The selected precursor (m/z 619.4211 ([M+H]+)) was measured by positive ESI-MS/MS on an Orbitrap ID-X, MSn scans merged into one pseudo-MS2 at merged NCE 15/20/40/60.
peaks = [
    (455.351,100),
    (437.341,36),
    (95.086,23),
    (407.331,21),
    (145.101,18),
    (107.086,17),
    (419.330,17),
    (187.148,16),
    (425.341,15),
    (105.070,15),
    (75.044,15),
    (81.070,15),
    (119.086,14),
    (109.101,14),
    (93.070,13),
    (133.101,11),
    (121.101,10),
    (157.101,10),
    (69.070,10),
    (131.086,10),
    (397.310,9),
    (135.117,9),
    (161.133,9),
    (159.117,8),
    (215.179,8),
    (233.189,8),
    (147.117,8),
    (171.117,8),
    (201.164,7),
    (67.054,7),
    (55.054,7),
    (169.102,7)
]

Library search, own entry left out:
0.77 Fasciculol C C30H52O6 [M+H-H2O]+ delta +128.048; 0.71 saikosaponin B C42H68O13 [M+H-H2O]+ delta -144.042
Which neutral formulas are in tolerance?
C35H56F2N4OS (-0.8 ppm), C36H58O8 (+1.1 ppm), C29H56ClFN8O3 (-1.6 ppm), C32H63ClF3O3P (-2.8 ppm), C29H55FN6O7 (+3.6 ppm); 101 CHNOPSFCl formulas within 5 ppm
Empirical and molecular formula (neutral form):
C36H58O8
Fragment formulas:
455.351 C30H47O3+, 437.341 C30H45O2+, 419.330 C30H43O+, 407.331 C29H43O+, 187.148 C14H19+, 145.101 C11H13+, 107.086 C8H11+, 95.086 C7H11+
Metabolite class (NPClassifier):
Terpenoids; Triterpenoids; Oleanane triterpenoids
2D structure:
CC1OC(OC2CCC3(C)C(CCC4(C)C3C=CC35OCC6(CCC(C)(C)CC63)C(O)CC45C)C2(C)CO)C(O)C(O)C1O
Source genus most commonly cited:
Bupleurum
